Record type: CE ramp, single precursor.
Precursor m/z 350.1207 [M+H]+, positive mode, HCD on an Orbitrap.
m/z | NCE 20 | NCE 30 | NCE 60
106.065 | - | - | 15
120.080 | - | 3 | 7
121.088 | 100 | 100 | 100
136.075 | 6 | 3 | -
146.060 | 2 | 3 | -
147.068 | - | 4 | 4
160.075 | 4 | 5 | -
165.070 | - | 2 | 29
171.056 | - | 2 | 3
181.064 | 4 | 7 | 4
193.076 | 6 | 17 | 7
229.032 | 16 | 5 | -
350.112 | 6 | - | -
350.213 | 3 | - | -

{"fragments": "229.032 C13H9O2S+; 165.070 C13H9+; 121.088 C8H11N+; 106.065 C7H8N+", "formula": "C21H19NO2S", "smiles": "Cc1cc(C)cc(NS(=O)(=O)c2ccc3c(c2)Cc2ccccc2-3)c1"}
